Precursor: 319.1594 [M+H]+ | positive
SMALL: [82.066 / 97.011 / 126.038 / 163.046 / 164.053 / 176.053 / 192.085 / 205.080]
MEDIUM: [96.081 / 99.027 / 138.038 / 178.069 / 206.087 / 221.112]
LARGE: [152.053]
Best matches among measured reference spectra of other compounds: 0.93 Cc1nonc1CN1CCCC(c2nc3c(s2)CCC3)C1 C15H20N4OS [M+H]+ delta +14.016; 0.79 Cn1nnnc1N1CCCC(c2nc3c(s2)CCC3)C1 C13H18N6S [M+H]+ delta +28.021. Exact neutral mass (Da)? 318.1514. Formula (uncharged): C16H22N4OS. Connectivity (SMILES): CCc1nnc(CN2CCCC(c3nc4c(s3)CCC4)C2)o1. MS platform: Bruker timsTOF Pro 2. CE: 60 eV. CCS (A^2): 173.8.
